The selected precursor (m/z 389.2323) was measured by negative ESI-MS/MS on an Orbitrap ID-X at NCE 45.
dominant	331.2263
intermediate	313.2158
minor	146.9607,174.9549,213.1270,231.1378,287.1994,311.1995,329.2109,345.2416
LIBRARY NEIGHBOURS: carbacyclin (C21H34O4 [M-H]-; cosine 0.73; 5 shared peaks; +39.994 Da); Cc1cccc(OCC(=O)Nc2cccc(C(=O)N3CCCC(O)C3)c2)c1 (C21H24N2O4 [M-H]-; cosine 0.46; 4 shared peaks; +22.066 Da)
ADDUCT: [M-H]-
CANDIDATE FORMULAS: C23H34O5 (-2.7 ppm), C10H32FN10O3P (+3.9 ppm), C16H34N6O3S (-4.4 ppm); 20 CHNOPSFCl formulas within 5 ppm
FORMULA: C23H34O5
CLASS: Phenoxyacetic acid derivatives
NAME: Treprostinil
SMILES: C1(CCC(O)CCCCC)C(O)CC2Cc3c(cccc3OCC(=O)O)CC21
